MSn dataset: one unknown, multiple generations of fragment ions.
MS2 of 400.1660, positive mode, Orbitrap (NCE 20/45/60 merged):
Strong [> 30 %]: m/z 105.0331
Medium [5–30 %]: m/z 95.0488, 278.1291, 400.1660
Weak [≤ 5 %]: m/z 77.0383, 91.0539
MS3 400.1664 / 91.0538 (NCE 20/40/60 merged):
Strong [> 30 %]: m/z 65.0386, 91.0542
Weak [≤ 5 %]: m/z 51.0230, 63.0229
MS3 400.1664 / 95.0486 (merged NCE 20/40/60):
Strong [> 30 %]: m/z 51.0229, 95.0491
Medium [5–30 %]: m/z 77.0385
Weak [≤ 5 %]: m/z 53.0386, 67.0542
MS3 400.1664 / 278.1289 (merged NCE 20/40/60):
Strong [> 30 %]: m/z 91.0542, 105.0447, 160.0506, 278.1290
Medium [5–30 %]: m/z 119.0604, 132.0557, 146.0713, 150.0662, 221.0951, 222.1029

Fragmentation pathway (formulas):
C24H22N3O3+, minus C17H15N3O3 gives C7H7+
C24H22N3O3+, minus C7H6O2 gives C17H16N3O+
Q: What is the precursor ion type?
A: [M+H]+
Q: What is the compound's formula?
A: C24H21N3O3
Q: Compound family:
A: Organoheterocyclic compounds / Benzimidazoles
Q: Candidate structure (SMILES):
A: c1(C(=O)Nc2nc3cc(C(=O)O)ccc3n2CCCc2ccccc2)ccccc1
